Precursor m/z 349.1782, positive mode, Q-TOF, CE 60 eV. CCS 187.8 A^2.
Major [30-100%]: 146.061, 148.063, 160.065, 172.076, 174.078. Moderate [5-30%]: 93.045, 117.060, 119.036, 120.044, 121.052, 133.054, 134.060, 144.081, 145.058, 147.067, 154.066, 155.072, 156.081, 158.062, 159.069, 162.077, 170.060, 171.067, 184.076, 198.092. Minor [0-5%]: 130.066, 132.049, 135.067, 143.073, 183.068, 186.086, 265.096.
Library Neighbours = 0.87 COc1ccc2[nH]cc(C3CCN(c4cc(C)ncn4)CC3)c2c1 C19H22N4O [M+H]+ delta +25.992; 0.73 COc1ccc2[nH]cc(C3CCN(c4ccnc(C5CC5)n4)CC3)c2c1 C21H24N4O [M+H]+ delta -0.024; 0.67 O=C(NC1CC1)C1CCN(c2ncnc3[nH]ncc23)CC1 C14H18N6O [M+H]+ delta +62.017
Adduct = [M+H]+
Neutral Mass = 348.1699
Formula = C19H20N6O
Fragments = 174.078 C8H8N5+; 172.076 C11H10NO+; 148.063 C6H6N5+; 147.067 C7H7N4+; 146.061 C9H8NO+
Smiles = COc1ccc2[nH]cc(C3CCN(c4ncnc5[nH]ncc45)CC3)c2c1
